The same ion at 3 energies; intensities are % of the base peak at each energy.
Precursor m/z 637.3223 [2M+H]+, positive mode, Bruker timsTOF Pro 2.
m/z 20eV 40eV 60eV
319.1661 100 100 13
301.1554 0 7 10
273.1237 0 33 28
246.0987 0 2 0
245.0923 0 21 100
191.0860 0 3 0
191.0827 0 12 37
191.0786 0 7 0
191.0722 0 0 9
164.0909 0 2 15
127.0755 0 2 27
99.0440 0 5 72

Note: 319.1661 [C17H23N2O4+] is the top peak at low CE, replaced by 245.0923 [C13H13N2O3+] once the energy is high.
- Label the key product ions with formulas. 319.1661 C17H23N2O4+; 273.1237 C15H17N2O3+; 245.0923 C13H13N2O3+; 191.0827 C10H11N2O2+; 127.0755 C7H11O2+; 99.0440 C5H7O2+
- What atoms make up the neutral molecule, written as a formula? C17H22N2O4
- Compound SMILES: CCOC(=O)C1(C(=O)Nc2ccc3c(c2)N(C)CCO3)CCC1
